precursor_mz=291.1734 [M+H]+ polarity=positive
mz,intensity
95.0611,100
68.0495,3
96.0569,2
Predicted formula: C14H19FN6. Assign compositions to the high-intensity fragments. 95.0611 C5H7N2+, 68.0495 C4H6N+. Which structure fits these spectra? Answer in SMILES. Cn1nccc1CN1CC(F)CC1CNc1ncccn1. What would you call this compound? N-{[(2S,4S)-4-fluoro-1-[(1-methyl-1H-pyrazol-5-yl)methyl]pyrrolidin-2-yl]methyl}pyrimidin-2-amine. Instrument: Bruker timsTOF Pro 2. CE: 60 eV. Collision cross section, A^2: 160.5.
